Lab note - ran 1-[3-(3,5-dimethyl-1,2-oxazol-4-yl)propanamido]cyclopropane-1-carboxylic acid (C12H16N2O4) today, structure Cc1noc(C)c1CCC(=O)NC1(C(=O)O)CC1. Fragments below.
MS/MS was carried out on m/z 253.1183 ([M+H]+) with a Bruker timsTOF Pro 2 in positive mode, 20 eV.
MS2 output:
tall: [110.061 / 152.072 / 207.114 / 235.109 / 253.119]
medium: [102.056 / 170.082]
short: [124.077]
